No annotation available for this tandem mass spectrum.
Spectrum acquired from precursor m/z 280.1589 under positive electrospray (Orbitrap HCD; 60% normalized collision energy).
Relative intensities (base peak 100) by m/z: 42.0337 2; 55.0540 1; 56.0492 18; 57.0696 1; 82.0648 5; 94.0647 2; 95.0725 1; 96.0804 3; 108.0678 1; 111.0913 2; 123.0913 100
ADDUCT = [M+H]+
FRAGMENTS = 123.0913 C7H11N2+
FORMULA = C13H21N5S
GROUPS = aniline nitrogen, pyrazole
SMILES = Cc1nn(C)c(C)c1CNc1nc(C(C)(C)C)ns1
